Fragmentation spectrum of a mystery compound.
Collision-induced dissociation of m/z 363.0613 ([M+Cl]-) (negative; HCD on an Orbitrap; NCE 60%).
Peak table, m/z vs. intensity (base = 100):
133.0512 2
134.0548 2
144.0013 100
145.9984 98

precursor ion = C14H20ClN2O3S2-
formula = C14H20N2O3S2
rdbe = 6
smiles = O=C(NCC1CCN(S(=O)(=O)C2CC2)CC1)c1ccsc1
